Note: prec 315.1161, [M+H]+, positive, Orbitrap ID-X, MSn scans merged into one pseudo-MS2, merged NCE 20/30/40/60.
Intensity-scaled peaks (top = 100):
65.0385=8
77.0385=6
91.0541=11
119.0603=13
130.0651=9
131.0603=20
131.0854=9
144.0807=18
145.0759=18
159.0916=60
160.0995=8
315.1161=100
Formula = C17H18N2O2S
Smiles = Cc1ccc(S(=O)(=O)NN=C(c2ccccc2)C2CC2)cc1
